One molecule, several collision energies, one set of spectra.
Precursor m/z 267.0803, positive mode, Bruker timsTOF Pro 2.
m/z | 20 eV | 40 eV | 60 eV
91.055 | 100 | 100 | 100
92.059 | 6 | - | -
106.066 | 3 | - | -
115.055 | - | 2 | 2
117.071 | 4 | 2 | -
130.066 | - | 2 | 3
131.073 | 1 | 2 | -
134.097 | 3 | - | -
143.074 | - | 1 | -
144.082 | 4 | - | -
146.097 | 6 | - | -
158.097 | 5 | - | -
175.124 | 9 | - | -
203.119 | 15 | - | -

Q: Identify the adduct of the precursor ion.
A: [M+H]+
Q: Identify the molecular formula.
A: C12H14N2O3S
Q: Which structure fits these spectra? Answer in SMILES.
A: c1ccccc1CS(=O)(=O)Nc1onc(C)c1C
